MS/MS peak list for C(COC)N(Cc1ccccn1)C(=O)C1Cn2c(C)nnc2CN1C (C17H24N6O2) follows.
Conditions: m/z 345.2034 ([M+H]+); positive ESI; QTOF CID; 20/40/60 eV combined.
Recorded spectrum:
# major, >30%
151.098, 345.204
# moderate, 5-30%
82.065, 92.050, 110.072, 123.092, 135.092, 167.118
# minor, <5%
67.042, 80.049, 84.056, 96.056, 134.072, 139.098, 149.082, 179.094
Ion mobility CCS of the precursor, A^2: 178.6
